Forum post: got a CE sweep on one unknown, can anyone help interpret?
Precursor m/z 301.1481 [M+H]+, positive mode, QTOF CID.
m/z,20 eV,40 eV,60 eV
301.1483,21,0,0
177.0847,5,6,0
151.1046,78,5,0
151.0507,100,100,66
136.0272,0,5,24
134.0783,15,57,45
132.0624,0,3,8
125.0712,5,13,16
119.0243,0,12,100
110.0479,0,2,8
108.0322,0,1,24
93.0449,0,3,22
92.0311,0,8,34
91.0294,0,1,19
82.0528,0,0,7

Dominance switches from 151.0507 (C7H7N2O2+) to 119.0243 (C6H3N2O+) across the collision energy range.
FRAGMENTS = 151.1046 C6H13F2N2+, 151.0507 C7H7N2O2+, 136.0272 C6H4N2O2+, 134.0783 C6H10F2N+, 125.0712 C6H9N2O+, 119.0243 C6H3N2O+, 108.0322 C5H4N2O+, 93.0449 C5H5N2+
FORMULA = C13H18F2N4O2
SMILES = COc1cc(NC(=O)NC2CCN(CC(F)F)C2)ccn1
